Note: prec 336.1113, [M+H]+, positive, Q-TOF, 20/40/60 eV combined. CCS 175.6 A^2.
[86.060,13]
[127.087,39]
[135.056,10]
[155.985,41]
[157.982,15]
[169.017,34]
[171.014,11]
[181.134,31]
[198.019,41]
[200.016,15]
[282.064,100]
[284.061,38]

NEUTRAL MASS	335.1037
FORMULA	C16H18ClN3O3
FRAGMENTS	282.064 C12H13ClN3O3+, 155.985 C6H3ClNO2+, 127.087 C6H11N2O+
SMILES	Cc1noc(C)c1N(C)C(=O)c1cnc(OCC2CC2)c(Cl)c1
NAME	5-chloro-6-(cyclopropylmethoxy)-N-(3,5-dimethyl-1,2-oxazol-4-yl)-N-methylpyridine-3-carboxamide
